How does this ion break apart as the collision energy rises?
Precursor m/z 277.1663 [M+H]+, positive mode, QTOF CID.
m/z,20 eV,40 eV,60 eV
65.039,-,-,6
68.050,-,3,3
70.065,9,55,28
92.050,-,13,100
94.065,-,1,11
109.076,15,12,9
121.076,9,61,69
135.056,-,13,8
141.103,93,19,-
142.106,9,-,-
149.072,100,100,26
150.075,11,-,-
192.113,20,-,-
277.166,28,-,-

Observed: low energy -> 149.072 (C8H9N2O+) base peak; high energy -> 92.050 (C6H6N+) base peak.
Top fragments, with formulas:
192.113 C10H14N3O+, 149.072 C8H9N2O+, 141.103 C7H13N2O+, 135.056 C7H7N2O+, 121.076 C7H9N2+, 109.076 C6H9N2+, 94.065 C6H8N+, 92.050 C6H6N+
Proposed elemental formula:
C14H20N4O2
Elucidated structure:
C=CCNC(=O)CN(C)CC(=O)Nc1cccc(C)n1
